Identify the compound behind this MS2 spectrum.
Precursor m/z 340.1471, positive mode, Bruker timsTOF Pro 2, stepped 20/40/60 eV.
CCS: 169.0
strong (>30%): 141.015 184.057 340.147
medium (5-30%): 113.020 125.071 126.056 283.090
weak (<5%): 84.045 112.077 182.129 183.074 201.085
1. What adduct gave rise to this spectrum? [M+H]+
2. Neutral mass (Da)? 339.1394
3. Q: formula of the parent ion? C16H20F2N3O3+
4. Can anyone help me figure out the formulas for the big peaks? 283.090 C13H13F2N2O3+, 201.085 C9H11F2N2O+, 184.057 C9H8F2NO+, 183.074 C9H9F2N2+, 141.015 C7H3F2O+, 125.071 C6H9N2O+, 113.020 C6H3F2+, 112.077 C6H10NO+
5. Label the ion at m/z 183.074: C9H9F2N2+
6. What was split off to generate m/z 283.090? C3H7N
7. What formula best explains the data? C16H19F2N3O3
8. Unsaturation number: 8
9. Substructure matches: amide, lactam, benzene ring, aryl fluoride
10. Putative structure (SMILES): CCN1CC(C(=O)NCCNC(=O)c2ccc(F)cc2F)CC1=O
